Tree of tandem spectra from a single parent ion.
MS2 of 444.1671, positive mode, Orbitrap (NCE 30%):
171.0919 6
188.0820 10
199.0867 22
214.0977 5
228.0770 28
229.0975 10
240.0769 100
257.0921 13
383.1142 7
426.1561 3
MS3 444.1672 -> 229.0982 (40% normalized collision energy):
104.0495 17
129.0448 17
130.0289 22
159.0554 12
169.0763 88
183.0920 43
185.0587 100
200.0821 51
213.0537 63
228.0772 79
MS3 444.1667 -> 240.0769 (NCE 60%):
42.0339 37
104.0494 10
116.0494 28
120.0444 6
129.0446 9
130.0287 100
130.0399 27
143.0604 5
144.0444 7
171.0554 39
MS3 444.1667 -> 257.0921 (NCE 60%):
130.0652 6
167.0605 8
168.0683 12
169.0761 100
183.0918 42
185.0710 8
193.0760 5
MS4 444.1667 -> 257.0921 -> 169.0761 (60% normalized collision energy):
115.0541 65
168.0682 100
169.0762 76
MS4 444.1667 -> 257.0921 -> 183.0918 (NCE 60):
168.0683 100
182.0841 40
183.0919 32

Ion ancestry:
C24H22N5O4+ -(C11H9N3O2)-> C13H13N2O2+
C24H22N5O4+ -(C11H12N2O2)-> C13H10N3O2+
C24H22N5O4+ -(C10H9N3O)-> C14H13N2O3+ -(C3H4O3)-> C11H9N2+
C24H22N5O4+ -(C10H9N3O)-> C14H13N2O3+ -(C2H2O3)-> C12H11N2+
1. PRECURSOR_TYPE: [M+H]+
2. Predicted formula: C24H21N5O4
3. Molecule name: Cottoquinazoline F
4. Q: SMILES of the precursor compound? CC1NC2N(C1=O)c1ccccc1C21CC2C(=O)N(C)C(O1)c1nc3ccccc3c(=O)n12
5. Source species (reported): Aspergillus fischeri
